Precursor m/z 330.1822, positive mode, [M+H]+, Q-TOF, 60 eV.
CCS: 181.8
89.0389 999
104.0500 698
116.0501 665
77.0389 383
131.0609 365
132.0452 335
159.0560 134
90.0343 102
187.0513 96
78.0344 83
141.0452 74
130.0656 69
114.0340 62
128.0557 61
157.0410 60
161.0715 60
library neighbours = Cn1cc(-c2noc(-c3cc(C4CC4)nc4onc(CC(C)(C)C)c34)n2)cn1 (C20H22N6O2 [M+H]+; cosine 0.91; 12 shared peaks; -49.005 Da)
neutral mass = 329.1739
candidate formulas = C17H28ClNO3 (-2.6 ppm), C9H25FN7O3P (+2.6 ppm), C18H23N3O3 (+3.0 ppm), C16H20FN7 (-4.6 ppm), C18H26ClF2N (+8.3 ppm); 34 CHNOPSFCl formulas within 10 ppm
formula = C18H23N3O3
smiles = CC1CN(C(=O)c2cc(C3CC3)nc3onc(C(C)C)c23)CCO1
